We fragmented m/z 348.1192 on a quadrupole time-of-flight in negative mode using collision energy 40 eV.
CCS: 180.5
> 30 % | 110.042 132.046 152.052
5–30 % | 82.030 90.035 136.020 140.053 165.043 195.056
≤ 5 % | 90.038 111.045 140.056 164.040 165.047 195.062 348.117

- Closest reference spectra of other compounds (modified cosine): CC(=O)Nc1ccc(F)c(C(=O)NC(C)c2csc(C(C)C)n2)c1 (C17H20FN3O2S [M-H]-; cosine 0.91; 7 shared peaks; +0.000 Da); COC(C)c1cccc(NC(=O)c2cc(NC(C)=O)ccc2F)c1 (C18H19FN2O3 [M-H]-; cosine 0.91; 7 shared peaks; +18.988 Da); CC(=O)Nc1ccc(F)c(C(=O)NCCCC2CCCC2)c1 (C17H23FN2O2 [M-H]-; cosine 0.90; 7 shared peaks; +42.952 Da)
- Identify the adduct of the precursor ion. [M-H]-
- Deduce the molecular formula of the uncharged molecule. C17H20FN3O2S
- Interpreted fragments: 152.052 C8H7FNO-; 132.046 C8H6NO-; 110.042 C6H5FN-
- Top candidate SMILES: N(CCc1nc(CC)c(C)s1)C(=O)c1cc(NC(C)=O)ccc1F
